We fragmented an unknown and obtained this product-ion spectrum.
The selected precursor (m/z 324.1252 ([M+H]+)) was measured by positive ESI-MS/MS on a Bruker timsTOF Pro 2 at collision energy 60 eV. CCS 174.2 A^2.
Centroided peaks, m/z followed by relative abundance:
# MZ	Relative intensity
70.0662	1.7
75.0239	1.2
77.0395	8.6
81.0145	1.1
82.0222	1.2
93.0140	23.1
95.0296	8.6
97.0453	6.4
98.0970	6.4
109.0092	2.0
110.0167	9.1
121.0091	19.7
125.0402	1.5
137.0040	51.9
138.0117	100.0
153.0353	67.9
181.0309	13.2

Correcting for [M+H]+, the parent compound comes out at 324.1252 - 1.0073 = 323.1179 Da.
Considering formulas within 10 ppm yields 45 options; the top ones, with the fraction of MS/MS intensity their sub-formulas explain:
C17H14FN5O -1.0 ppm, 100%
C16H18FNO5 +3.2 ppm, 100%
C14H15F2N5O2 -4.5 ppm, 100%
Both C16H18FNO5 and C17H14FN5O account for the product ions equally. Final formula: C16H18FNO5 (+3.2 ppm, RDBE 8).
Which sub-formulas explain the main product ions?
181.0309 C9H6FO3+, loss of C7H13NO2
153.0353 C8H6FO2+, loss of C8H13NO3
138.0117 C7H3FO2+, loss of C9H16NO3
137.0040 C7H2FO2+, loss of C9H17NO3
121.0091 C7H2FO+, loss of C9H17NO4
110.0167 C6H3FO+, loss of C10H16NO4
93.0140 C6H2F+, loss of C10H17NO5
Substructure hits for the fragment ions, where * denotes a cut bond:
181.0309 *C(=O)c1cc(F)cc(C(=O)OC)c1
153.0353 *c1cc(F)cc(C(=O)OC)c1
138.0117 *OC(=O)c1cc(*)cc(F)c1
137.0040 *OC(=O)c1cc(*)cc(F)c1
The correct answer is 1-[3-fluoro-5-(methoxycarbonyl)benzoyl]-3-methylpiperidine-2-carboxylic acid, C16H18FNO5, SMILES COC(=O)c1cc(F)cc(C(=O)N2CCCC(C)C2C(=O)O)c1.
